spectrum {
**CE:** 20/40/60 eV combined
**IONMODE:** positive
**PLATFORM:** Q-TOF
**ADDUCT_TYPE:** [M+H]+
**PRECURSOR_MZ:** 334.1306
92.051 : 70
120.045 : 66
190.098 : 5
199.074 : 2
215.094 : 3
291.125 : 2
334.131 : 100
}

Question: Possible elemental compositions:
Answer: C18H15N5O2 (+2.2 ppm), C15H19N5O2S (-7.9 ppm), C9H18F3N5O5 (-8.0 ppm), C9H23N3O8S (+8.2 ppm); 56 CHNOPSFCl formulas within 10 ppm
Question: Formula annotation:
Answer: C18H15N5O2
Question: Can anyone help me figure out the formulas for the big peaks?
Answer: 92.051 C6H6N+
Question: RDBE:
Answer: 14
Question: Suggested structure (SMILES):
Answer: Cc1ncccc1-c1nc(-c2cccc(-n3c(C)c[nH]c3=O)c2)no1
